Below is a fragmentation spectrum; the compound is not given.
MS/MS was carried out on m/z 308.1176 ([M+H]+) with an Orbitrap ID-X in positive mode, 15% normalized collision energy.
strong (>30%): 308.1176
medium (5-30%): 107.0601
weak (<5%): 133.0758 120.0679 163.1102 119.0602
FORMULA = C13H17N5O2S
GROUPS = sulfonamide; pyridine; pyrazole
SMILES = c1cccc(N2CC(N(C)S(=O)(=O)c3cnn(C)c3)C2)n1
